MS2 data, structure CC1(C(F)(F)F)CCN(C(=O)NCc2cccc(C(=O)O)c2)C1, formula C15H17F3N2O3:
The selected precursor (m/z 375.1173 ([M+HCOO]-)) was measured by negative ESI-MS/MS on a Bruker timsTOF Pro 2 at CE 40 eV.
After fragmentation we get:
x=104.050 y=100 C7H6N- | x=329.114 y=68 C15H16F3N2O3- | x=176.035 y=59 C9H6NO3- | x=132.046 y=57 C8H6NO- | x=195.077 y=32 C9H11N2O3- | x=132.062 y=14 C6H8F2N- | x=161.073 y=9 | x=132.054 y=9
CCS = 180.2
